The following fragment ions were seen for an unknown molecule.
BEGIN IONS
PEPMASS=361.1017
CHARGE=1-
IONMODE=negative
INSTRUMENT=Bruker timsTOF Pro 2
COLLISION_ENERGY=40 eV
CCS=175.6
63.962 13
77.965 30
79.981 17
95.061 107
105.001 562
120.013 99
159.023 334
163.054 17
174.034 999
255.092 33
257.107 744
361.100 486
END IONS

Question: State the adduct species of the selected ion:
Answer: [M-H]-
Question: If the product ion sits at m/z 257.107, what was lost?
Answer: C3H4O2S
Question: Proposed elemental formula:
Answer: C13H22N4O4S2
Question: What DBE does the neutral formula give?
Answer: 5
Question: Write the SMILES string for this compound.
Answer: Cc1cnn(C)c1S(=O)(=O)NC1CCCN(S(=O)(=O)C2CC2)C1
